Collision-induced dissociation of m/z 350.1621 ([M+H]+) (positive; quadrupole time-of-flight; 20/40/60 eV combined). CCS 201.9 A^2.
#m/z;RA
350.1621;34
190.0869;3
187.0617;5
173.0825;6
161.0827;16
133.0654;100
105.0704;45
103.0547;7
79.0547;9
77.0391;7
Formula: C19H19N5O2
Groups: amide, benzene ring
Smiles: Cc1cc(C)cc(C(=O)NCC(=O)Nc2cccc(-n3cnnc3)c2)c1
